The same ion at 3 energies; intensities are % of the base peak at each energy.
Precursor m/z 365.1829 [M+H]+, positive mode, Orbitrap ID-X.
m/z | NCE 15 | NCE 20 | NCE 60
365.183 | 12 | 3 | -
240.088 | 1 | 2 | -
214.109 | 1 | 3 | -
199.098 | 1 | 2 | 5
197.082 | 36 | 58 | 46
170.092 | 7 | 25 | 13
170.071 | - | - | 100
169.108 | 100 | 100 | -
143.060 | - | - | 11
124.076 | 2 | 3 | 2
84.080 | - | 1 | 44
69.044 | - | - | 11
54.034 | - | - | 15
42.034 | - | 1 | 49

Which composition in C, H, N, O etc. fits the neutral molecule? C18H20N8O
Connectivity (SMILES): N(C(=O)c1nnn(C(C)C)c1C)c1[nH]nc2c1c(-c1ccccc1)nn2C
